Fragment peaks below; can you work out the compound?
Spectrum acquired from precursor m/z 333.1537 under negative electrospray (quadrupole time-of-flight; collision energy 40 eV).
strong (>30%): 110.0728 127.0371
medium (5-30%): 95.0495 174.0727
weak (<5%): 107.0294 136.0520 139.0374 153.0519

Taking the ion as [M-H]-, the neutral mass is 333.1537 + 1.0073 = 334.1610 Da.
formula_candidates=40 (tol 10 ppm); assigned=C17H20F2N4O; error=+1.4 ppm; rdbe=9
Fragments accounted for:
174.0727 C11H9FN-, loss of C6H10FN3O
153.0519 C9H7F2-, loss of C8H12N4O
139.0374 C8H5F2-, loss of C9H14N4O
127.0371 C7H5F2-, loss of C10H14N4O
110.0728 C5H8N3-, loss of C12H11F2NO
95.0495 C6H7O-, loss of C11H12F2N4
Fragmentation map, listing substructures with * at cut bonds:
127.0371 *C(*)c1ccc(F)c(F)c1
110.0728 *Nc1nn(C)cc1C
The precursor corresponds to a C17H20F2N4O species with structure Cc1cn(C)nc1NC(=O)N1CCCC(c2ccc(F)c(F)c2)C1.
